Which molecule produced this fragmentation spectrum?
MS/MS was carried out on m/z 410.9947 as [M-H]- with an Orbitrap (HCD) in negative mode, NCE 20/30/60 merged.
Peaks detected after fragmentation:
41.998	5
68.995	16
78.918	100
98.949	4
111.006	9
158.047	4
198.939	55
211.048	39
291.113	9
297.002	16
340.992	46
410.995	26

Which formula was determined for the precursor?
C17H11BrF3N2O2-
Which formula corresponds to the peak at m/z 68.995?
CF3-
From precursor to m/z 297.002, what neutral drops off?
C2HF3O2
What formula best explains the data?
C17H12BrF3N2O2
Calc. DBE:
11
Best-matching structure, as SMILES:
O=C(c1ccccc1)N1N=C(c2cccc(Br)c2)CC1(O)C(F)(F)F
